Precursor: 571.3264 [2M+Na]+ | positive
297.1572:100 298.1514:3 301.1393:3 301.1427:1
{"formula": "C16H22N2O2", "precursor_ion": "C32H44N4NaO4+", "fragments": "297.1572 C16H22N2NaO2+", "instrument": "Bruker timsTOF Pro 2", "collision_energy": "20 eV", "ccs": "247.2"}
